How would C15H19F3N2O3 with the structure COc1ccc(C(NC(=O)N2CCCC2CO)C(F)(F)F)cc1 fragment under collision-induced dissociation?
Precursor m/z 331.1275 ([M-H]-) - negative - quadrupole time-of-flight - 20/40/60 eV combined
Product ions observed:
68.996: 9 "CF3-"; 102.034: 6; 164.050: 12; 167.019: 7 "C5H4F3NO2-"; 184.058: 6 "C9H8F2NO-"; 195.013: 10; 210.037: 23 "C10H6F2NO2-"; 230.043: 14; 233.127: 8 "C11H16F3N2-"; 291.115: 7 "C15H16FN2O3-"; 311.119: 20 "C15H17F2N2O3-"; 331.127: 100 "C15H18F3N2O3-"
